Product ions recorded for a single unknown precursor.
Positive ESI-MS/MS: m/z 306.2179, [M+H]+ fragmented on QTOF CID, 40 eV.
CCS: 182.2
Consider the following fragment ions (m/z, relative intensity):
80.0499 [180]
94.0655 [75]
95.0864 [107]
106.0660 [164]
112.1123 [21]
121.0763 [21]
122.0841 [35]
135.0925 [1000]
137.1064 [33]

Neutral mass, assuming [M+H]+: 306.2179 - 1.0073 = 305.2106 Da.
Accurate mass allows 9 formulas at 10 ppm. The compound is C17H27N3O2 (+1.0 ppm, 6 rings plus double bonds).
Product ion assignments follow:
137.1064 C8H13N2+, loss of C9H15NO2
135.0925 C8H11N2+, loss of C9H17NO2
122.0841 C7H10N2+, loss of C10H18NO2
106.0660 C7H8N+, loss of C10H20N2O2
95.0864 C7H11+, loss of C10H17N3O2
94.0655 C6H8N+, loss of C11H20N2O2
80.0499 C5H6N+, loss of C12H22N2O2
Annotated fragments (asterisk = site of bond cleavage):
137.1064 *N(C)C(C)c1ccncc1
135.0925 *N(C)C(C)c1ccncc1
106.0660 *C(C)c1ccncc1
95.0864 *C1CC(*)(C)C1(C)C
Pretty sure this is 3-(3-methoxy-2,2,3-trimethylcyclobutyl)-1-methyl-1-[1-(pyridin-4-yl)ethyl]urea, C17H27N3O2, SMILES COC1(C)CC(NC(=O)N(C)C(C)c2ccncc2)C1(C)C.
